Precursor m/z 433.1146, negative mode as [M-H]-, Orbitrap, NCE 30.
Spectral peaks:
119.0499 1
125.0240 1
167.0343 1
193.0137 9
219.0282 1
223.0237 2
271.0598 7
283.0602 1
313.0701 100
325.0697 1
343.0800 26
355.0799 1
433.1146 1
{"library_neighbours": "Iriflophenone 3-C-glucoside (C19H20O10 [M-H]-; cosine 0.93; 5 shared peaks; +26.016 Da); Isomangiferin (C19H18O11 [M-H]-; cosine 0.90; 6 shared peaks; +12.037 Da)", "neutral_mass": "434.1213", "candidate_formulas": "C22H26O5S2 (-0.7 ppm), C18H23FO11 (-1.3 ppm), C21H22O10 (+1.3 ppm), C15H31O8PS2 (+4.8 ppm), C17H27ClF4N2S2 (-5.0 ppm); 138 CHNOPSFCl formulas within 5 ppm", "formula": "C21H22O10", "fragments": "343.0800 C18H15O7-, 313.0701 C17H13O6-, 193.0137 C9H5O5-", "class": "Flavonoid glycosides", "groups": "ketone; phenol; alcohol; benzene ring", "smiles": "O=C1CC(c2ccc(O)cc2)Oc2cc(O)c(C3OC(CO)C(O)C(O)C3O)c(O)c21", "name": "Naringenin-6-C-glucoside"}
